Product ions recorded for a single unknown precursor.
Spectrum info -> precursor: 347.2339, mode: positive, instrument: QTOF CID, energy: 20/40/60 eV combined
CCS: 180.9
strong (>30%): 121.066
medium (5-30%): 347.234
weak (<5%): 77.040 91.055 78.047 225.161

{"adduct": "[M+H]+", "formula": "C20H30N2O3", "smiles": "c1cc(OC)ccc1CN1CCCN(C(=O)C2(COC)CCC2)CC1"}
